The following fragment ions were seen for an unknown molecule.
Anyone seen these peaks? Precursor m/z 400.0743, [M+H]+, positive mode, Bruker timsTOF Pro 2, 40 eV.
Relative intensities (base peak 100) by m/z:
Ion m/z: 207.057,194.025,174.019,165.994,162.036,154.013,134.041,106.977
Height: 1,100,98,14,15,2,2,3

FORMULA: C17H13F4N3O2S
SMILES: CCC(NC(=O)c1cc(-c2cccc(F)c2)no1)c1nc(C(F)(F)F)cs1
NAME: 3-(3-fluorophenyl)-N-{1-[4-(trifluoromethyl)-1,3-thiazol-2-yl]propyl}-1,2-oxazole-5-carboxamide
